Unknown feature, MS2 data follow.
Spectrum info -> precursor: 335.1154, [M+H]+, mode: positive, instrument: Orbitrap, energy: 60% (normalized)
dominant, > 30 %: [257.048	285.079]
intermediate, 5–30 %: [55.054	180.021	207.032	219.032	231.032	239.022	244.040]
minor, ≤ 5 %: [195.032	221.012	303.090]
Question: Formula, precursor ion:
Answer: C17H20ClN2O3+
Question: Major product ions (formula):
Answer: 285.079 C16H14ClN2O+, 257.048 C14H10ClN2O+, 239.022 C10H8ClN2O3+
Question: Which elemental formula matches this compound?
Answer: C17H19ClN2O3
Question: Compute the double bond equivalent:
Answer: 9
Question: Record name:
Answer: METHYL 8-CHLORO-4-(CYCLOHEXYLAMINO)-2-OXO-1,2-DIHYDROQUINOLINE-3-CARBOXYLATE
Question: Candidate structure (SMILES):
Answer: COC(=O)c1c(NC2CCCCC2)c2cccc(Cl)c2[nH]c1=O
